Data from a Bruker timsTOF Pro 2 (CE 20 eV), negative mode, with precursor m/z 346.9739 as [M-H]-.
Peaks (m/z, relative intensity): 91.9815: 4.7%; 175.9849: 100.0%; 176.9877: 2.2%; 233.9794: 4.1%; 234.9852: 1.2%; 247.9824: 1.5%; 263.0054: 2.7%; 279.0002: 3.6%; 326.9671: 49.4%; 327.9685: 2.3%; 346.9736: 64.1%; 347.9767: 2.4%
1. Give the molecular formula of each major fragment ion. 326.9671 C12H8ClN2O3S2-, 175.9849 C5H6NO2S2-, 91.9815 CH2NO2S-
2. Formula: C12H10ClFN2O3S2
3. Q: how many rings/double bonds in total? 8
4. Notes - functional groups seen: amide; sulfonamide; benzene ring; thiophene; aryl fluoride; aryl chloride
5. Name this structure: N-(4-chloro-2-fluorophenyl)-4-(methylsulfamoyl)thiophene-2-carboxamide
6. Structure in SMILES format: c1(F)cc(Cl)ccc1NC(=O)c1cc(S(=O)(=O)NC)cs1
